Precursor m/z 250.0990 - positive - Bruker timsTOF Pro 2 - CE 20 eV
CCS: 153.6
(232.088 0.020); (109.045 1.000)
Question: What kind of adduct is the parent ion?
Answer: [M+H]+
Question: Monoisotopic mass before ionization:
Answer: 249.0914
Question: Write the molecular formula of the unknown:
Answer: C12H12FN3O2
Question: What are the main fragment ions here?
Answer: 109.045 C7H6F+
Question: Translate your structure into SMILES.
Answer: CCc1c(C(=O)O)nnn1Cc1ccc(F)cc1
